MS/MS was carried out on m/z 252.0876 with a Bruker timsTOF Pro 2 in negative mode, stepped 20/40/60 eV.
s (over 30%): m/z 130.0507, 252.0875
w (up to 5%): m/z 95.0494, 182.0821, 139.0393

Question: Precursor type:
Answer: [M-H]-
Question: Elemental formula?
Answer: C12H15NO5
Question: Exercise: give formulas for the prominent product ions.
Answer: 130.0507 C5H8NO3-, 95.0494 C6H7O-
Question: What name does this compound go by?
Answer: 4-[3-(furan-2-yl)propanoyl]morpholine-2-carboxylic acid
Question: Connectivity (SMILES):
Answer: O=C(O)C1CN(C(=O)CCc2ccco2)CCO1
